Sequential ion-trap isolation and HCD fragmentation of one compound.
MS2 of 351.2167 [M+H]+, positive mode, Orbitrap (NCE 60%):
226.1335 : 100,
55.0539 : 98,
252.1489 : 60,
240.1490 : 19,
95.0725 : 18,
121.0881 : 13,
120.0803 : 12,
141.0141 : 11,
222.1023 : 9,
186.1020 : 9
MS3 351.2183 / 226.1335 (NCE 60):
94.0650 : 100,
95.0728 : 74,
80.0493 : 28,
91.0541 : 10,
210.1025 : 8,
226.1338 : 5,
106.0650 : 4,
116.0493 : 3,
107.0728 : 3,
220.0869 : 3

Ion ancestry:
C21H27N4O+, minus C7H11NO gives C14H16N3+
So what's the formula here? C21H26N4O. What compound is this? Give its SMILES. O=C(C1CCC1)N1CCCC(c2ccnc(Nc3ccccc3C)n2)C1.
